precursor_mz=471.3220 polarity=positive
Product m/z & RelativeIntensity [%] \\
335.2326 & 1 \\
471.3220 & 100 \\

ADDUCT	[M+H]+
CANDIDATE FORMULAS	C28H42N2O4 (+0.6 ppm), C21H42N8O2S (-0.9 ppm), C26H44F2N2OS (+1.0 ppm), C21H39F5N6 (-1.9 ppm), C26H47FN2S2 (-3.7 ppm); 37 CHNOPSFCl formulas within 5 ppm
FORMULA	C28H42N2O4
PRECURSOR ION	C28H43N2O4+
SMILES	C(C(O)COc1c(C)cc(C)cc1C)N1CCN(CC(O)COc2c(C)cc(C)cc2C)CC1
INSTRUMENT	Orbitrap ID-X
COLLISION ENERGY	20% (normalized)
